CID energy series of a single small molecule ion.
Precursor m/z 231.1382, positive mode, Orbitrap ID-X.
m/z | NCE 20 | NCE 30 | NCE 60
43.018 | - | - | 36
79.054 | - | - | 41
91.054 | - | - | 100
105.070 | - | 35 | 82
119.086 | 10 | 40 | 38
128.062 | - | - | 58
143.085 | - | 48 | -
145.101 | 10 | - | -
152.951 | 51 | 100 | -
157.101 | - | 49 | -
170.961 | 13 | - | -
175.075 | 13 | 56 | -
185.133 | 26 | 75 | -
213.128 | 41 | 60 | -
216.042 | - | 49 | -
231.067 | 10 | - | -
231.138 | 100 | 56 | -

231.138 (C15H19O2+) rules the low-energy spectrum, and 91.054 (C7H7+) rules the high-energy one.
1. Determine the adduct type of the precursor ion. [M+H-2H2O]+
2. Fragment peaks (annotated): 213.128 C15H17O+; 185.133 C14H17+; 175.075 C11H11O2+; 157.101 C12H13+; 145.101 C11H13+; 143.085 C11H11+; 128.062 C10H8+; 119.086 C9H11+
3. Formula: C15H22O4
4. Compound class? Prenol lipids / Terpene lactones
5. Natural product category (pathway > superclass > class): Terpenoids; Sesquiterpenoids
6. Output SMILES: CC1=C2CC3C(CCC3(C)O)C(C)(O)CC2OC1=O
7. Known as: Zedoalactone c
